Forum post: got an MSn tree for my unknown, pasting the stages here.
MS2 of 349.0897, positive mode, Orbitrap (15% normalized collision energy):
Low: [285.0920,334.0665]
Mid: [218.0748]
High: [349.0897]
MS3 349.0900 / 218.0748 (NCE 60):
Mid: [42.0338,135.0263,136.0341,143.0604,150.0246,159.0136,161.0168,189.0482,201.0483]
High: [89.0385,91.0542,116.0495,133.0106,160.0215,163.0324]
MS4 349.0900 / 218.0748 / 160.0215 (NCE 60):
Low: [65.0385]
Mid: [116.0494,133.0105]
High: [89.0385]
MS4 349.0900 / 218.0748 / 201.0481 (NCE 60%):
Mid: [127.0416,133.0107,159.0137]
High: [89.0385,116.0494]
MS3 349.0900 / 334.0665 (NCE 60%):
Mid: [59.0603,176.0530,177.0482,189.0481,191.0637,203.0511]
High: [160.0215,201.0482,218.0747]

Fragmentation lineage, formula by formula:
C14H17N6OS2+, minus C3H5N3OS gives C11H12N3S+, minus C2H6N2 gives C9H6NS+
C14H17N6OS2+, minus C3H5N3OS gives C11H12N3S+, minus H3N gives C11H9N2S+
C14H17N6OS2+, minus CH3 gives C13H14N6OS2+
{"adduct": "[M+H]+", "formula": "C14H16N6OS2", "smiles": "C[S+]([O-])c1nncn1Cc1nc(N)c2c3c(sc2n1)CCCC3"}
